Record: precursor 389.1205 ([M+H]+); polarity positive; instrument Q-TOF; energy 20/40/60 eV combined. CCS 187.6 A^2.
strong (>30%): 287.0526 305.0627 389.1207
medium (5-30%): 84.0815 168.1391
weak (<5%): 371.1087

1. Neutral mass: 388.1127
2. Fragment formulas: 305.0627 C11H17N2O4S2+, 287.0526 C11H15N2O3S2+, 84.0815 C5H10N+
3. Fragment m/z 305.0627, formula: C11H17N2O4S2+
4. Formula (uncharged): C16H24N2O5S2
5. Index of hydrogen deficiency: 6
6. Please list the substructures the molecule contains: carboxylic acid, amide, sulfonamide, piperidine, thiophene
7. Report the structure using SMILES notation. Cc1csc(C(=O)O)c1S(=O)(=O)NC1CCN(C(=O)C(C)(C)C)CC1
